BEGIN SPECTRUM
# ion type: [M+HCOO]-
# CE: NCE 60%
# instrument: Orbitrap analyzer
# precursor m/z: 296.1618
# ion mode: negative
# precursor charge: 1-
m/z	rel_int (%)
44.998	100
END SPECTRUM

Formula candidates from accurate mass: C13H21N3O2 (+0.9 ppm), C10H22FN3O3 (-3.7 ppm), C8H22ClN7 (+4.3 ppm). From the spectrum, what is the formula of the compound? C13H21N3O2. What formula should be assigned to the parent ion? C14H22N3O4-. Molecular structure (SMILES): Cn1cc(C(=O)NCC2(O)CCCCCC2)cn1.
